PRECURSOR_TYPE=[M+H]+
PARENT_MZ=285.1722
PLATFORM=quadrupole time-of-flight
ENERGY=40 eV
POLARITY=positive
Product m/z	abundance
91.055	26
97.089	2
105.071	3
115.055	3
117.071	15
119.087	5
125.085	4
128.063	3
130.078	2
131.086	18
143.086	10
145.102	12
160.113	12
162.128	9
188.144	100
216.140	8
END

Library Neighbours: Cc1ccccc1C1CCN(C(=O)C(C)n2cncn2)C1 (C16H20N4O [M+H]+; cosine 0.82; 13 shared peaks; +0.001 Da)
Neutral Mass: 284.1637
Formula: C16H20N4O
Fragments: 188.144 C13H18N+; 145.102 C11H13+; 131.086 C10H11+; 117.071 C9H9+; 91.055 C7H7+
Diagnostic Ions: 91.055 = benzyl/tropylium
Smiles: CC(C(=O)N1CCC(Cc2ccccc2)C1)n1cncn1
